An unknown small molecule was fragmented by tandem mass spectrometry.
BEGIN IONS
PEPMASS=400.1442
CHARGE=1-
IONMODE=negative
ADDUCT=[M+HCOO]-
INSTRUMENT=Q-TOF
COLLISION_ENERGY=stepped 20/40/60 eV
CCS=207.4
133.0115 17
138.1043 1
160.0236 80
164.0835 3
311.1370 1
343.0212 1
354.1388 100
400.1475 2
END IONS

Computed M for [M+HCOO]-: 400.1442 - 44.9982 = 355.1460
formula_candidates=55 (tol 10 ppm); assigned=C18H21N5OS; error=-1.9 ppm; rdbe=11
Product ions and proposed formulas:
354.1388 C18H20N5OS-, loss of formic acid from the adduct (CH2O2)
160.0236 C9H6NS-, loss of C10H16N4O3
Substructure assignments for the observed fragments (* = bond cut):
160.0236 *c1nc(-c2ccccc2)cs1
Formula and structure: C18H21N5OS; Cc1c(C(C)NC(=O)NCc2nc(-c3ccccc3)cs2)cnn1C
